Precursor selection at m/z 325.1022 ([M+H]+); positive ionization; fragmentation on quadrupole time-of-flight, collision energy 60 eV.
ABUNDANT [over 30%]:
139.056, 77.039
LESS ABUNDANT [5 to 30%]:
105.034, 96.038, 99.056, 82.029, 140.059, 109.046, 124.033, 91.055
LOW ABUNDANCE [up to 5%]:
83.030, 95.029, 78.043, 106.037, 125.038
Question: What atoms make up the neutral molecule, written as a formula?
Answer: C15H17FN2O3S
Question: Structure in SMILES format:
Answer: COc1ccc(CSC(C)C(=O)Nc2cc(C)no2)cc1F
Question: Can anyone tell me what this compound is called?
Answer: 2-{[(3-fluoro-4-methoxyphenyl)methyl]sulfanyl}-N-(3-methyl-1,2-oxazol-5-yl)propanamide
